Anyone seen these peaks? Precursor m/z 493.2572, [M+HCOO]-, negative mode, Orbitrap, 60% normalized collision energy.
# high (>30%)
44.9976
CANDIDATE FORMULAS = C27H35F3O2 (+0.2 ppm), C25H32N6O2 (+0.7 ppm), C22H41FN2O2S2 (-0.8 ppm); 51 CHNOPSFCl formulas within 5 ppm
FORMULA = C25H32N6O2
PRECURSOR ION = C26H33N6O4-
SMILES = CCOc1ccc(-n2nnnc2CN2CCN(C(=O)c3ccc(C(C)(C)C)cc3)CC2)cc1
